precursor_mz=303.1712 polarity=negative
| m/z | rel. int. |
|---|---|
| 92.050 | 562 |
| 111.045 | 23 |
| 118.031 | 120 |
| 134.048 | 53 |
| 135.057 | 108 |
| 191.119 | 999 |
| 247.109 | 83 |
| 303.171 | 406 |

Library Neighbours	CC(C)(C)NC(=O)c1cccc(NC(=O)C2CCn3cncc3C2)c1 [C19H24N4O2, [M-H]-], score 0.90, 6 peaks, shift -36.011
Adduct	[M-H]-
Formula	C17H24N2O3
Fragments	247.109 C13H15N2O3-, 191.119 C11H15N2O-, 135.057 C7H7N2O-, 118.031 C7H4NO-, 92.050 C6H6N-
Name	N-[4-(tert-butylcarbamoyl)phenyl]oxane-4-carboxamide
Smiles	C(C)(C)(C)NC(=O)c1ccc(NC(=O)C2CCOCC2)cc1
Instrument	Bruker timsTOF Pro 2
Collision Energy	40 eV
Ccs	198.9
